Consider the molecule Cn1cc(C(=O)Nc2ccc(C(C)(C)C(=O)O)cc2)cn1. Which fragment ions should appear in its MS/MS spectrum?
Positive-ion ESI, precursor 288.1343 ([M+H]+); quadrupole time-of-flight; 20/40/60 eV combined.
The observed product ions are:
Mz=109.0398 rel=100
Mz=288.1347 rel=44
Mz=242.1293 rel=34
Mz=202.0976 rel=9
Mz=82.0285 rel=4
Mz=83.0606 rel=3
Mz=135.0808 rel=2
Collision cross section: 173.6
